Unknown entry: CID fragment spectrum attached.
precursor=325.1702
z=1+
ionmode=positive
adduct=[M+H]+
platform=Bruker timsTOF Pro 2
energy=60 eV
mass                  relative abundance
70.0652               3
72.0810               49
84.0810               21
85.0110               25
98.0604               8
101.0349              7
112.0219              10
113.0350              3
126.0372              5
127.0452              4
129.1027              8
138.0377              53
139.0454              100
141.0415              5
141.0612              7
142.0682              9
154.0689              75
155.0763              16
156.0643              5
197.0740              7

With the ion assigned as [M+H]+, the free molecule has mass 325.1702 - 1.0073 = 324.1629.
Q: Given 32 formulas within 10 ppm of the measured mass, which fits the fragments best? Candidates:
C12H25FN4O3S -0.7 ppm, 85%
C15H24N4O2S +2.9 ppm, 96%
C10H22F2N8S -8.3 ppm, 91%
C20H24N2S -9.6 ppm, 88%
The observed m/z 101.0349 matches C3H5N2O2+, which is contained in C15H24N4O2S and absent from C10H22F2N8S.
The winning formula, C15H24N4O2S, shows a +2.9 ppm deviation and RDBE 6.
Explaining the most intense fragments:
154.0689 C8H12NS+, loss of C7H13N3O2
139.0454 C7H9NS+, loss of C8H16N3O2
138.0377 C7H8NS+, loss of C8H17N3O2
84.0810 C5H10N+, loss of C10H15N3O2S
72.0810 C4H10N+, loss of C11H15N3O2S
Cleaved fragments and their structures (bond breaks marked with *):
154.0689 *CCc1csc(C(C)C)n1
139.0454 *Cc1csc(C(C)C)n1
138.0377 *Cc1csc(C(C)C)n1
72.0810 *N1CCCC1
Result: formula C15H24N4O2S, SMILES CC(C)c1nc(CCNC(=O)NCC(=O)N2CCCC2)cs1
